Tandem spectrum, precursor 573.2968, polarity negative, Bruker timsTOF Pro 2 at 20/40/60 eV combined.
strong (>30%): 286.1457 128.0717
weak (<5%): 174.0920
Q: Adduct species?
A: [2M-H]-
Q: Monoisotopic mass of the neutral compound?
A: 287.1521
Q: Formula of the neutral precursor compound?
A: C17H21NO3
Q: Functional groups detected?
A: carboxylic acid, amide, benzene ring
Q: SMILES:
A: c1cccc(C(C=C)CC(=O)NC2CCCC2C(=O)O)c1
